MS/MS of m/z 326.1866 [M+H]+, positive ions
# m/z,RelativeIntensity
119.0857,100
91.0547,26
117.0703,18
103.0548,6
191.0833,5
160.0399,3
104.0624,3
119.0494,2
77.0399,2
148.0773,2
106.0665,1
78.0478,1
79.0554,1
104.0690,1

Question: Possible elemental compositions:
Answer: C19H23N3O2 (+0.9 ppm), C13H29Cl2N5 (-2.1 ppm), C14H24ClN7 (+3.5 ppm); 28 CHNOPSFCl formulas within 10 ppm
Question: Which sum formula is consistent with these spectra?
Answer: C19H23N3O2
Question: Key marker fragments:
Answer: 91.0547 = benzyl/tropylium
Question: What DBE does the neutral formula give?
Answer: 10
Question: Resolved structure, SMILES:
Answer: O=C(NCc1ccc(CC)cc1)NCc1cccc(C(=O)NC)c1
Question: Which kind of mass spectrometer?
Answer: Bruker timsTOF Pro 2
Question: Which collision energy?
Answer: 40 eV
Question: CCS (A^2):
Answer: 178.4
